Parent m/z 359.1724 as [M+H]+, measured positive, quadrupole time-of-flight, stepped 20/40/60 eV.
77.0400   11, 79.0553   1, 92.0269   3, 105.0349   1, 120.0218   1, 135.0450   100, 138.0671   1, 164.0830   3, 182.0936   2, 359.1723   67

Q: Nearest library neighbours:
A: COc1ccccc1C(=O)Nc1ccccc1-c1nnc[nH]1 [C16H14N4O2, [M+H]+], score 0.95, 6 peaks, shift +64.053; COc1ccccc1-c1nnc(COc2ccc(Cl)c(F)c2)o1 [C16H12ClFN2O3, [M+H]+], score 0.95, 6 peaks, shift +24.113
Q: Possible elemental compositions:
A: C14H29F2N2O2PS (-1.2 ppm), C18H22N4O4 (+2.8 ppm), C17H33Cl2FS (-3.6 ppm), C15H32ClO5P (-6.9 ppm); 65 CHNOPSFCl formulas within 10 ppm
Q: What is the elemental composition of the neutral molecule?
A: C18H22N4O4
Q: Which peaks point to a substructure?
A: 135.0450 = methylenedioxybenzyl or methoxybenzoyl; 77.0400 = phenyl
Q: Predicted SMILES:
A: COc1ccccc1C(=O)N1CCOC(CNc2nccn(C)c2=O)C1
Q: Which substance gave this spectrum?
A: 3-({[4-(2-methoxybenzoyl)morpholin-2-yl]methyl}amino)-1-methyl-1,2-dihydropyrazin-2-one
